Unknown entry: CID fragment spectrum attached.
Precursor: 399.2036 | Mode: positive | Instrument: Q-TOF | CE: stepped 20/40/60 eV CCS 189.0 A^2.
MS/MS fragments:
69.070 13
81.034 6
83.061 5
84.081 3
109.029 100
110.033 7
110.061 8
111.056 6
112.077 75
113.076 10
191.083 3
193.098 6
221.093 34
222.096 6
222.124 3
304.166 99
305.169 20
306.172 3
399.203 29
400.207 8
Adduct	[M+H]+
Formula	C21H26N4O4
Smiles	O=C(c1ccc(Cn2ccccc2=O)o1)N1CCN(C(=O)N2CCCCC2)CC1
